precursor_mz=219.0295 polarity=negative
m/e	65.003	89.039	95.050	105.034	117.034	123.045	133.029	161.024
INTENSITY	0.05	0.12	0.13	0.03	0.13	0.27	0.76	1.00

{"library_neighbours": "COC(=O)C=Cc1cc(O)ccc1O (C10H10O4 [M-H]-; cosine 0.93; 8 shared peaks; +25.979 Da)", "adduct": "[M-H]-", "candidate_formulas": "C9H10F2O2S (-0.8 ppm), C11H8O5 (-1.8 ppm), C6H8F4O4 (+4.1 ppm); 7 CHNOPSFCl formulas within 5 ppm", "formula": "C11H8O5", "fragments": "161.024 C9H5O3-, 133.029 C8H5O2-, 117.034 C8H5O-", "rdbe": "8", "smiles": "O=C(O)COc1ccc2ccc(=O)oc2c1", "instrument": "Orbitrap ID-X", "collision_energy": "NCE 60%"}
